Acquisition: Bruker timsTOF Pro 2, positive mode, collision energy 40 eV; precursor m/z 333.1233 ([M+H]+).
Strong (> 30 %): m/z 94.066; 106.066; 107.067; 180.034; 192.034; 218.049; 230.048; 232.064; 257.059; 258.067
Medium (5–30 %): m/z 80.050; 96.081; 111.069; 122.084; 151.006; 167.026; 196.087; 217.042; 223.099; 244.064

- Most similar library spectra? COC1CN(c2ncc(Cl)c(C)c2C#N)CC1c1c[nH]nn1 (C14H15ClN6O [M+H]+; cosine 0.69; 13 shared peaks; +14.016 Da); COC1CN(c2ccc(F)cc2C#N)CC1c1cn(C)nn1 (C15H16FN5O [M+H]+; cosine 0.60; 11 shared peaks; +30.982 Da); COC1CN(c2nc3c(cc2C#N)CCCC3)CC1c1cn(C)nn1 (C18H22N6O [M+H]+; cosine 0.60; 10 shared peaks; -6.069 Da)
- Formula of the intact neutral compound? C15H17ClN6O
- Assign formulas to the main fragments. 232.064 C12H11ClN3+; 230.048 C12H9ClN3+; 192.034 C9H7ClN3+
- Structure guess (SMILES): COC1CN(c2nc(C)c(C#N)cc2Cl)CC1c1cn(C)nn1
